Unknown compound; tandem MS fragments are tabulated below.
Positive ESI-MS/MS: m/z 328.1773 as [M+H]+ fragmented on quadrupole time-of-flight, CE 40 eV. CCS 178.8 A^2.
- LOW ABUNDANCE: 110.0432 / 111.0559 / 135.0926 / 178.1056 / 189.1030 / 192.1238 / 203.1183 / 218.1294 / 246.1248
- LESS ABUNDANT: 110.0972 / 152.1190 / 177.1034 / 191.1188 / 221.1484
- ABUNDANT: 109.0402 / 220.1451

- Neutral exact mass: 327.1695
- Give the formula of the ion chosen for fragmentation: C17H22N5O2+
- Peak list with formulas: 220.1451 C12H18N3O+; 191.1188 C11H15N2O+; 177.1034 C10H13N2O+; 152.1190 C8H14N3+; 110.0972 C7H12N+; 109.0402 C5H5N2O+
- What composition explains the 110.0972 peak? C7H12N+
- From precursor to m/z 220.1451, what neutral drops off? C5H4N2O
- Anyone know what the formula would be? C17H21N5O2
- Double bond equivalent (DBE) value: 10
- Functional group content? amide; pyrrolidine; pyrazole
- Identify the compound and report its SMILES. [nH]1ncc(C(=O)N2CC3CCCC3(c3nnc(C4CC4)o3)C2)c1C
